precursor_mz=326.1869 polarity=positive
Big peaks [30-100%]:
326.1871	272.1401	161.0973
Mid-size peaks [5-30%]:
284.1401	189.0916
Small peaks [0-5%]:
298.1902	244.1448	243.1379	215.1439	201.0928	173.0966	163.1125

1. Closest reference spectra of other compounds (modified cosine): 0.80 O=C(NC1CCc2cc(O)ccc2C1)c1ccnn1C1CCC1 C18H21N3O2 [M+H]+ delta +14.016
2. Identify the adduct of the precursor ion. [M+H]+
3. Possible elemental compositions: C11H25ClFN7O (+1.0 ppm), C19H23N3O2 (+1.8 ppm), C11H27N5O4S (+3.8 ppm), C12H28N3O5P (+9.1 ppm); 26 CHNOPSFCl formulas within 10 ppm
4. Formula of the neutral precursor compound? C19H23N3O2
5. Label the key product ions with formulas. 284.1401 C16H18N3O2+, 272.1401 C15H18N3O2+, 189.0916 C12H13O2+, 161.0973 C11H13O+
6. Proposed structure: C1CC1Cn1cc(NC(=O)C2(c3ccc(C)c(OC)c3)CC2)cn1
7. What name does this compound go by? N-[1-(cyclopropylmethyl)-1H-pyrazol-4-yl]-1-(3-methoxy-4-methylphenyl)cyclopropane-1-carboxamide
8. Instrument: Bruker timsTOF Pro 2
9. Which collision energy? 20 eV
10. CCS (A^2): 191.1
